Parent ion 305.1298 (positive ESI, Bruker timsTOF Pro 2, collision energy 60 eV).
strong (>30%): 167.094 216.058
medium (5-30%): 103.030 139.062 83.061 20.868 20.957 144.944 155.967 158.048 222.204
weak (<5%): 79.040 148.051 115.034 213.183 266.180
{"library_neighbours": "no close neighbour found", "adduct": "[M+Na]+", "formula": "C14H22N2O2S", "fragments": "167.094 C9H13NO2+; 115.034 C4H7N2S+; 79.040 C3H6NNa+", "rdbe": "5", "smiles": "Cc1nscc1C(=O)NCC1CCOC1C(C)(C)C"}
